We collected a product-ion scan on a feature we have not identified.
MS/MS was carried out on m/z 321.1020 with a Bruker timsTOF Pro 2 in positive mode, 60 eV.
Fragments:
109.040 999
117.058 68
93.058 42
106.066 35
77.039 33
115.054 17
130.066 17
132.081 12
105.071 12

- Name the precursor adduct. [M+H]+
- Monoisotopic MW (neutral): 320.0943
- Elemental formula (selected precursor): C14H17N4O3S+
- Annotated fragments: 109.040 C5H5N2O+; 93.058 C6H7N+; 77.039 C6H5+
- Precursor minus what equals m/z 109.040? C9H12N2O2S
- Diagnostic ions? 77.039 = phenyl
- what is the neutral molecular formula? C14H16N4O3S
- Anyone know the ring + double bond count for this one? 9
- Anyone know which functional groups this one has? amide, aniline nitrogen, sulfonamide, benzene ring, pyrazole
- Please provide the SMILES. Cc1cc(C(=O)N2CC(S(=O)(=O)Nc3ccccc3)C2)[nH]n1
